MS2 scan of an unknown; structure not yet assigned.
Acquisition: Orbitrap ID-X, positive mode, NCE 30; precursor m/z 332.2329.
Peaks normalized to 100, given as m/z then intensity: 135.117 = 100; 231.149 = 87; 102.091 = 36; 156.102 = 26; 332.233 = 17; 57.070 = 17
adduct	[M+H]+
formula	C19H29N3O2
smiles	CC(C)(C)C(=O)NCCc1nc(C23CC4CC(CC(C4)C2)C3)no1
